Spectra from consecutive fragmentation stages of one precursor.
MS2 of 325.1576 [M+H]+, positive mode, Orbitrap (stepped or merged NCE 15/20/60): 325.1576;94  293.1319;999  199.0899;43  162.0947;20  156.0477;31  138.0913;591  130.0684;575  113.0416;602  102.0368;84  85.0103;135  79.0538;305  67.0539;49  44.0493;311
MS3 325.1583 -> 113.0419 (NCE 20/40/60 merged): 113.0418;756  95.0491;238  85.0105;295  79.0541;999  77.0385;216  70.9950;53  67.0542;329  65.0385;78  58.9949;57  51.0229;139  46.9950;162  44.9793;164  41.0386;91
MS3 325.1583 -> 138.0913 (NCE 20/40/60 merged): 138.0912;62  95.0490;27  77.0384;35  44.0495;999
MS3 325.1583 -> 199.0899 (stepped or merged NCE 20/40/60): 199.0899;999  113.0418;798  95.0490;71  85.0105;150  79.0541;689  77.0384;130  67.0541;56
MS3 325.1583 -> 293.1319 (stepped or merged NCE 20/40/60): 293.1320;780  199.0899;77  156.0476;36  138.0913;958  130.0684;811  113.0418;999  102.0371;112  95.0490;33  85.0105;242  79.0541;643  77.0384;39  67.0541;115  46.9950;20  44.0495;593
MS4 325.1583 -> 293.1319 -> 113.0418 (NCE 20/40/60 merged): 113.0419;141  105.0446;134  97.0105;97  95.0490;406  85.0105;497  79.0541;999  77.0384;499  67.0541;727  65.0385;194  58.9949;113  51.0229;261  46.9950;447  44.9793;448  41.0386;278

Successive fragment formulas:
C16H25N2O3S+ -(C10H16N2O3)-> C6H9S+
C16H25N2O3S+ -(C8H13NO2S)-> C8H12NO+
C16H25N2O3S+ -(C7H10O2)-> C9H15N2OS+
C16H25N2O3S+ -(CH4O)-> C15H21N2O2S+ -(C9H12N2O2)-> C6H9S+
formula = C16H24N2O3S
smiles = C(CNC(=O)NCC1(OC)CCSCC1)Oc1ccccc1
